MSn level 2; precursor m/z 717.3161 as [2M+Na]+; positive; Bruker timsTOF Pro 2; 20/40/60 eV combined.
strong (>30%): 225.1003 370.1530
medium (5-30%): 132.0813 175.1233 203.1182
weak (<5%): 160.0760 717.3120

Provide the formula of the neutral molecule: C21H21N3O2
Structure, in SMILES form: Cc1ccccc1C1C(=O)NCCN1Cc1cc(-c2ccccc2)on1
